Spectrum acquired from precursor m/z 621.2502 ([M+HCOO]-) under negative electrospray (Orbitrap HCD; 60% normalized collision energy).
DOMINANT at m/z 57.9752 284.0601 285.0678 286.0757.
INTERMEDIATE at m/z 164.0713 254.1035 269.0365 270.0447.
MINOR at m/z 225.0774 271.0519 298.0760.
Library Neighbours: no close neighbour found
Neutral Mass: 576.2519
Candidate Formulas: C30H36N6O4S (+0.2 ppm), C33H35F3N4S (-2.5 ppm), C28H41N4O5PS (-2.7 ppm), C30H45Cl2F2O2P (+3.1 ppm), C26H38ClN8O3P (+4.7 ppm); 244 CHNOPSFCl formulas within 5 ppm
Formula: C30H36N6O4S
Fragments: 164.0713 C9H10NO2-
Smiles: CCOC(=O)c1cccc(NC(=O)CCCCCCCSc2nnc(Cc3nn(C)c(=O)c4ccccc34)n2C)c1
Name: IL-15-IN-1
